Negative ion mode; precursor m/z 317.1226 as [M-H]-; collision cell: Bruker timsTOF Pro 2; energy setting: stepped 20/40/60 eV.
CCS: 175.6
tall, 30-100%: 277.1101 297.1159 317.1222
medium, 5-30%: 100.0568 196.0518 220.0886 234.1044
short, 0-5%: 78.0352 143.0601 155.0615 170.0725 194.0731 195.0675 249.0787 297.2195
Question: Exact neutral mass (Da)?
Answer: 318.1292
Question: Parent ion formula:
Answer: C16H15F2N4O-
Question: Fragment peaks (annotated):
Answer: 297.1159 C16H14FN4O-; 277.1101 C16H13N4O-; 196.0518 C11H6N3O-; 155.0615 C10H7N2-; 100.0568 C5H7FN-
Question: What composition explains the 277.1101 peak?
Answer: C16H13N4O-
Question: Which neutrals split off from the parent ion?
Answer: FH (hydrogen fluoride) to 297.1159
Question: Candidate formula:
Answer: C16H16F2N4O
Question: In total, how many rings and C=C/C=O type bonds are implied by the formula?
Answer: 10
Question: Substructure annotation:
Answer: urea, benzene ring, pyrrolidine, pyrimidine
Question: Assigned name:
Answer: (2S)-2-(difluoromethyl)-N-(2-phenylpyrimidin-5-yl)pyrrolidine-1-carboxamide
Question: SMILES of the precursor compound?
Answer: O=C(Nc1cnc(-c2ccccc2)nc1)N1CCCC1C(F)F
